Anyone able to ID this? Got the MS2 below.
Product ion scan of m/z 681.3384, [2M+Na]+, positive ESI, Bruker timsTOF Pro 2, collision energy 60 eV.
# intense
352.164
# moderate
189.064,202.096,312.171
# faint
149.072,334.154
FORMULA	C18H23N3O3
GROUPS	amide, alcohol, methoxy, benzene ring, pyrazole
NAME	N-[2-hydroxy-1-(4-methoxyphenyl)ethyl]-N-methyl-4H,5H,6H,7H-pyrazolo[1,5-a]pyridine-2-carboxamide
SMILES	COc1ccc(C(CO)N(C)C(=O)c2cc3n(n2)CCCC3)cc1
